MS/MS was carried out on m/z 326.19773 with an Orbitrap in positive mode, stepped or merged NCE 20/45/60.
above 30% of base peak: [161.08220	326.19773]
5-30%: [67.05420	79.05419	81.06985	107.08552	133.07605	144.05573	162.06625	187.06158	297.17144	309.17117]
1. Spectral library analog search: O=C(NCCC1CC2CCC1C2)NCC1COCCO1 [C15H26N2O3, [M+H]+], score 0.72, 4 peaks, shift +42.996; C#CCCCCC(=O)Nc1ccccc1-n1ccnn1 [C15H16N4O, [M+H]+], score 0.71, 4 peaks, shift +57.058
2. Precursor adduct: [M+H]+
3. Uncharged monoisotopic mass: 325.1903
4. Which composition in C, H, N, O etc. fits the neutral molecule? C18H23N5O
5. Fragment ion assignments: 309.17117 C18H21N4O+, 297.17144 C17H21N4O+, 187.06158 C9H7N4O+, 161.08220 C8H9N4+, 79.05419 C6H7+
6. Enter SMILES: O=C(CC1CNC2CCCCC12)Nc1cncc(-c2ccn[nH]2)c1
